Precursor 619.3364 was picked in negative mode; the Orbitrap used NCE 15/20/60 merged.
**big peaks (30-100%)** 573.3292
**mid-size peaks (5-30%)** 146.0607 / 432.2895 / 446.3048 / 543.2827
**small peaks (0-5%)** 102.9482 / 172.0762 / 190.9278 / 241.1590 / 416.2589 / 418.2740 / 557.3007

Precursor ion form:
[M+HCOO]-
What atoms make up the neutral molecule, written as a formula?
C33H45F3N2O3
Fragment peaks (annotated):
573.3292 C33H44F3N2O3-; 446.3048 C28H39F3N-; 432.2895 C27H37F3N-; 146.0607 C9H8NO-
Which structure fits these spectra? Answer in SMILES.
CC1(C)CCC2(C(=O)NCC(F)(F)F)CCC3(C)C(C(=O)CC4C5(C)C=C(C#N)C(=O)C(C)(C)C5CCC43C)C2C1
Exam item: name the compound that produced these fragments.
CDDO-dhTFEA
